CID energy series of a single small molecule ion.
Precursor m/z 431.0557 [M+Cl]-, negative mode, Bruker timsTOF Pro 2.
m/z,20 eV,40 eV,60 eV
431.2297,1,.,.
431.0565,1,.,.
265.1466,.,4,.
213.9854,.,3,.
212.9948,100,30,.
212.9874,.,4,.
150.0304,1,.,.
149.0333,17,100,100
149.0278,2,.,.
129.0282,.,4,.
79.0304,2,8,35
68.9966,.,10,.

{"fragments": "149.0333 C5H4F3N2-; 79.0304 C4H3N2-; 68.9966 CF3-", "formula": "C17H15F3N4O2S", "smiles": "Cn1nc(C(F)(F)F)cc1S(=O)(=O)N1CC=C(c2ccc(C#N)cc2)CC1"}
